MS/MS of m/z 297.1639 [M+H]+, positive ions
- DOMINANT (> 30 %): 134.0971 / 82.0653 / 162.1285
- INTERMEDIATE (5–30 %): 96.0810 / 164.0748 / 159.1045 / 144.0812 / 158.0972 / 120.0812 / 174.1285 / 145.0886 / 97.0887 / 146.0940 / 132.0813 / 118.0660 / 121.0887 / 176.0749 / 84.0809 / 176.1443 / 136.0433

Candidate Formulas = C8H24N8S2 (+0.3 ppm), C15H24N2O2S (+2.6 ppm), C17H22F2O2 (-7.3 ppm); 22 CHNOPSFCl formulas within 10 ppm
Formula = C15H24N2O2S
Fragments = 162.1285 C11H16N+; 134.0971 C9H12N+; 82.0653 C5H8N+
Groups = sulfone; tertiary amine; aniline nitrogen; benzene ring
Smiles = CCC1CN(C)c2ccccc2CN1CCS(C)(=O)=O
Instrument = Bruker timsTOF Pro 2
Collision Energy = 40 eV
Ccs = 162.3
